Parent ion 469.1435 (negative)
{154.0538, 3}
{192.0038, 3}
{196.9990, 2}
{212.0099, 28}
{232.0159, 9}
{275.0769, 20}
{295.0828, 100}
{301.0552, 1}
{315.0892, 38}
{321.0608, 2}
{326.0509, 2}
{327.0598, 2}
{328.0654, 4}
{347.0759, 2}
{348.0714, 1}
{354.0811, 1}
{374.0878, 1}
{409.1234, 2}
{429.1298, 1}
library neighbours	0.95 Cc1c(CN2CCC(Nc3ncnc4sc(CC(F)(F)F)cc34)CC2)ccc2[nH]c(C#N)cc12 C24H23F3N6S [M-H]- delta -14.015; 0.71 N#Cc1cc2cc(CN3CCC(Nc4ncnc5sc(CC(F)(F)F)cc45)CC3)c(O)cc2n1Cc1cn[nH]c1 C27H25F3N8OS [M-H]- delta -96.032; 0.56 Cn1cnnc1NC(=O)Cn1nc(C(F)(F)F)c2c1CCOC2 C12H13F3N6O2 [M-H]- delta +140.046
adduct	[M-H]-
candidate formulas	C23H21F3N6S (+1.5 ppm), C18H28ClF5O6 (+2.8 ppm), C17H23F5N6O2S (-3.3 ppm), C13H27F4N6O4PS (+4.2 ppm), C22H25F3N2O4S (+4.4 ppm); 172 CHNOPSFCl formulas within 5 ppm
formula	C23H21F3N6S
class	Thienopyrimidines
smiles	N#Cc1cc2cc(CN3CCC(Nc4ncnc5sc(CC(F)(F)F)cc45)CC3)ccc2[nH]1
instrument	Orbitrap ID-X
collision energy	NCE 60%
